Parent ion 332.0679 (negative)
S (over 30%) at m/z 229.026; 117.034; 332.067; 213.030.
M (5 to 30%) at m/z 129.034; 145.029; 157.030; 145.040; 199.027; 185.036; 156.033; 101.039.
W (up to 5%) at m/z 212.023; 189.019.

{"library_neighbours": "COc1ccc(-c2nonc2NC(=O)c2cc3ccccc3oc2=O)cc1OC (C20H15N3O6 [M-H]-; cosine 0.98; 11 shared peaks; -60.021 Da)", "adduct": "[M-H]-", "neutral_mass": "333.0750", "formula": "C18H11N3O4", "rdbe": "15", "smiles": "O=C(Nc1nonc1-c1ccccc1)c1cc2ccccc2oc1=O", "name": "2-oxo-N-(4-phenyl-1,2,5-oxadiazol-3-yl)-2H-chromene-3-carboxamide", "instrument": "Bruker timsTOF Pro 2", "collision_energy": "stepped 20/40/60 eV", "ccs": "177.0"}
